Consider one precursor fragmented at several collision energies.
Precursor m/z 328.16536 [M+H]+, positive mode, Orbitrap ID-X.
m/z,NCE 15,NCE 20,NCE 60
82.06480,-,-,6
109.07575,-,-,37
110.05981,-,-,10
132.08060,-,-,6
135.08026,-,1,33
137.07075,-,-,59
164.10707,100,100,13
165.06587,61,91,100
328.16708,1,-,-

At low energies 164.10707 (C10H14NO+) dominates the spectrum; 165.06587 (C8H9N2O2+) does so at high energies.
Write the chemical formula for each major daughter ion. 165.06587 C8H9N2O2+, 164.10707 C10H14NO+, 137.07075 C7H9N2O+, 135.08026 C9H11O+, 109.07575 C6H9N2+
What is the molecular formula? C18H21N3O3
Report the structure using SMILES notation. c1cc(C)c(NC(=O)N2CCc3c(cccc3OC)C2)c(=O)n1C
